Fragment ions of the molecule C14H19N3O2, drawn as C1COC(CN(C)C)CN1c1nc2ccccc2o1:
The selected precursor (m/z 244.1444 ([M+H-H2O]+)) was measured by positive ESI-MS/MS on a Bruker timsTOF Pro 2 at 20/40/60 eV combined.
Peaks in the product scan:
Big peaks: [244.145 [C14H18N3O+] 188.082 [C10H10N3O+] 145.040 [C8H5N2O+] 90.034 [C6H4N+] 117.045 [C7H5N2+]]
Small peaks: [146.060 [C9H8NO+]]
Ion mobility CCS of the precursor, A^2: 156.1
